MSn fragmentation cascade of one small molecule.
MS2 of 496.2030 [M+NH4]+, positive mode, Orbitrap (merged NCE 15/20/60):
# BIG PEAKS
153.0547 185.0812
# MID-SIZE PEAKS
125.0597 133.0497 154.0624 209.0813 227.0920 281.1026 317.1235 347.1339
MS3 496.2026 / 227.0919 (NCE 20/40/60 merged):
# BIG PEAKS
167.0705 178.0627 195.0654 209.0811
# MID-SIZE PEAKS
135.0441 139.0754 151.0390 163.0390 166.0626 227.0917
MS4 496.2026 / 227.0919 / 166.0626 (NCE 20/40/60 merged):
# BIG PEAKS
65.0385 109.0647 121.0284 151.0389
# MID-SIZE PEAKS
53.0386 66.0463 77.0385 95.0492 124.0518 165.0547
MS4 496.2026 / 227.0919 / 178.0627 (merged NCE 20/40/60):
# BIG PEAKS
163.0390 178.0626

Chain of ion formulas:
C20H34NO13+, minus C9H19NO8 gives C11H15O5+, minus C2H5O2 gives C9H10O3+
C20H34NO13+, minus C9H19NO8 gives C11H15O5+, minus CH5O2 gives C10H10O3+
formula	C20H30O13
smiles	COc1cc(OC2OC(COC3OCC(O)C(O)C3O)C(O)C(O)C2O)cc(OC)c1OC
